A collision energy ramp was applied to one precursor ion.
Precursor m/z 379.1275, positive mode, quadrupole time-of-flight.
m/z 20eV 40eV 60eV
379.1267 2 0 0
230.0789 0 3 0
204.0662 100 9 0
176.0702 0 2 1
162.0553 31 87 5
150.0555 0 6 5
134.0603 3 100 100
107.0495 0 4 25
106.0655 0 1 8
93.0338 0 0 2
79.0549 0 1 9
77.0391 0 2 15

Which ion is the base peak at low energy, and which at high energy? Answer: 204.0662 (C11H10NO3+) and 134.0603 (C8H8NO+), respectively.
Ion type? [M+H]+
Assign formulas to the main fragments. 204.0662 C11H10NO3+, 162.0553 C9H8NO2+, 134.0603 C8H8NO+, 107.0495 C7H7O+, 77.0391 C6H5+
What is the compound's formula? C19H17F3N2O3
Name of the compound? N-(2,2-difluoroethyl)-N-(4-fluorophenyl)-3-(3-oxo-3,4-dihydro-2H-1,4-benzoxazin-4-yl)propanamide
Structure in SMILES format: C(CN1C(=O)COc2ccccc21)C(=O)N(CC(F)F)c1ccc(F)cc1
